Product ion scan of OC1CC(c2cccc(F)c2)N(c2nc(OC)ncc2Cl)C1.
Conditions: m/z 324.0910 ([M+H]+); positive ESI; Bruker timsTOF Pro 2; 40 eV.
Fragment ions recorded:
mz = [127.0547,143.0011,144.0093,145.0168,146.0531,147.0610,158.0121,160.0280,170.0119,172.0278,173.0360,184.0278,186.0725,202.0384,279.0706,306.0813]
intensity = [136,178,150,319,301,225,85,238,84,49,485,101,59,1000,68,154]
